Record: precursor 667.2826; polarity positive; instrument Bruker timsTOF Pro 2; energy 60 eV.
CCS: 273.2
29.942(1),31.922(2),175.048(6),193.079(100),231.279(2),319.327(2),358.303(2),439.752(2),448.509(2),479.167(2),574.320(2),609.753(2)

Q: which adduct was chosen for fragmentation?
[2M+Na]+
Mass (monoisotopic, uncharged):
322.1463
Formula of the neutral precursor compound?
C15H22N4O2S
Calculated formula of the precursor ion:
C30H44N8NaO4S2+
